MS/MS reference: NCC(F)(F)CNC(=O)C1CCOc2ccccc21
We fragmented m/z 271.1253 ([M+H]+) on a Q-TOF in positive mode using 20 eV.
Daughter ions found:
big peaks (>30%) at m/z 133.0657 / 254.0992 [C13H14F2NO2+] / 271.1263 [C13H17F2N2O2+].
mid-size peaks (5-30%) at m/z 111.0738 [C3H9F2N2+] / 94.0476 [C3H6F2N+].
small peaks (<5%) at m/z 105.0709.
Ion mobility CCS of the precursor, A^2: 160.5
